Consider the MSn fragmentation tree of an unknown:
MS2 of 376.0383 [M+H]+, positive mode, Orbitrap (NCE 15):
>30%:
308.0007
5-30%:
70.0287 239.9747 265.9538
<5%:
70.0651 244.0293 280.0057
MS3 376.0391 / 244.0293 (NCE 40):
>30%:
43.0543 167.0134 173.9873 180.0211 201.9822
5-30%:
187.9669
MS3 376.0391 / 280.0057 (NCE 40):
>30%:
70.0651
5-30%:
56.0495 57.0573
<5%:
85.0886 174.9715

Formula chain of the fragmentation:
C15H17Cl3N3O2+, minus C4H5ClN2O gives C11H12Cl2NO+
C15H17Cl3N3O2+, minus C4H4N2O gives C11H13Cl3NO+
1. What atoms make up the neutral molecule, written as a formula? C15H16Cl3N3O2
2. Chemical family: Phenol ethers
3. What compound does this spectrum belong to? Prochloraz
4. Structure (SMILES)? CCCN(CCOc1c(Cl)cc(Cl)cc1Cl)C(=O)n1ccnc1
